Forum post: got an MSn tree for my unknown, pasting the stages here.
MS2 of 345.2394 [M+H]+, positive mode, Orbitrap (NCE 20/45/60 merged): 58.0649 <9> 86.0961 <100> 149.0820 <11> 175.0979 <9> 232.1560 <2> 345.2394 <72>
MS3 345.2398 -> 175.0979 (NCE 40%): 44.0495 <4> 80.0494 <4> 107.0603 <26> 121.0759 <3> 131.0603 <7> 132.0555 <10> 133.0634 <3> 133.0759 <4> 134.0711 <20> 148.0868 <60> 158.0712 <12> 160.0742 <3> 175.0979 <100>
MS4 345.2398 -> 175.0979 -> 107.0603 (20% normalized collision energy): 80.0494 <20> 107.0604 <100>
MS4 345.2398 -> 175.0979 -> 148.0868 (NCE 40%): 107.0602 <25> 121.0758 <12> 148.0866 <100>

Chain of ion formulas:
C18H29N6O+ -(C9H18N2O)-> C9H11N4+ -(C3H4N2)-> C6H7N2+
C18H29N6O+ -(C9H18N2O)-> C9H11N4+ -(CHN)-> C8H10N3+
FORMULA: C18H28N6O
SMILES: CCN(CC)CC(=O)NCC1CC(Nc2ncnc3cc(C)[nH]c23)C1
NAME: 2-(diethylamino)-N-{[3-({6-methyl-5H-pyrrolo[3,2-d]pyrimidin-4-yl}amino)cyclobutyl]methyl}acetamide
